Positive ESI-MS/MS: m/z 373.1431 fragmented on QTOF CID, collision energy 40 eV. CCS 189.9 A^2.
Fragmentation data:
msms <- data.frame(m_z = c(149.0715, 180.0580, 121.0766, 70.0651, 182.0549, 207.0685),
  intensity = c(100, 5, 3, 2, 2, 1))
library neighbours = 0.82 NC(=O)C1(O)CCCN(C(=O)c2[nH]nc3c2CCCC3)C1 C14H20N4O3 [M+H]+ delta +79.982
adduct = [M+H]+
candidate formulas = C19H21ClN4O2 (+1.4 ppm), C17H26ClN2O3P (-3.0 ppm), C13H22F6O5 (-3.5 ppm), C14H23F3N2O4S (+7.4 ppm), C14H19ClF2N8 (-8.3 ppm); 106 CHNOPSFCl formulas within 10 ppm
formula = C19H21ClN4O2
smiles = Cc1ccc(NC(=O)NC2CCCN(c3ccccc3Cl)C2=O)c(C)n1
